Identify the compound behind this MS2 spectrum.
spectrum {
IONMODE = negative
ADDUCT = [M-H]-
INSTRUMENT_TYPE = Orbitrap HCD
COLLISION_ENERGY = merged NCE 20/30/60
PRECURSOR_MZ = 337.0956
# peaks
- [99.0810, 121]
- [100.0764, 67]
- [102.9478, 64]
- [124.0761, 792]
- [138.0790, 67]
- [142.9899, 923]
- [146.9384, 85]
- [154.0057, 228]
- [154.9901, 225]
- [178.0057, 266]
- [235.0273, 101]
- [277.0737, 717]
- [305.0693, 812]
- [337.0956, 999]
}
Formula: C16H19ClN2O4
Smiles: COC(=O)C1=NN(C(=O)c2cccc(Cl)c2)C(O)(C(C)(C)C)C1
